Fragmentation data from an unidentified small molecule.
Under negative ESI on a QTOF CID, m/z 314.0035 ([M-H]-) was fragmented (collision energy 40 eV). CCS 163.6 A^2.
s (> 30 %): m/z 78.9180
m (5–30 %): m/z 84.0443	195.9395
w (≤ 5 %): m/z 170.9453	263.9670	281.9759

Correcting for [M-H]-, the parent compound comes out at 314.0035 + 1.0073 = 315.0108 Da.
The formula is C12H14BrNO4 (+0.5 ppm, RDBE 6).
Annotated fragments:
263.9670 C11H7BrNO2-, loss of CH6O2
195.9395 C7H3BrNO-, loss of C5H10O3
170.9453 C6H4BrO-, loss of C6H9NO3
84.0443 C4H6NO-, loss of C8H7BrO3
78.9180 Br-, loss of C12H13NO4; bromide
We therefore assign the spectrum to COc1cc(Br)ccc1C(=O)NCCCC(=O)O, a compound of formula C12H14BrNO4.
